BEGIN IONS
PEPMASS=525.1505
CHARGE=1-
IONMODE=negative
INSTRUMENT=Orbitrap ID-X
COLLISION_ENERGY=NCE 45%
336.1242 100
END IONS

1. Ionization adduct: [M-H]-
2. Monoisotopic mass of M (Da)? 526.1576
3. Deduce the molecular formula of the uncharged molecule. C31H22N6OS
4. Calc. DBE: 24
5. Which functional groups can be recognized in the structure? benzene ring, pyridine, pyrazole, thiazole, pyrimidine
6. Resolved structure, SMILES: Cc1nc2ccc(-c3c(Nc4ccccn4)[nH]c4c(-c5ccccc5)c(-c5ccccc5)nn4c3=O)cc2s1
7. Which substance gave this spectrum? MAT2A inhibitor
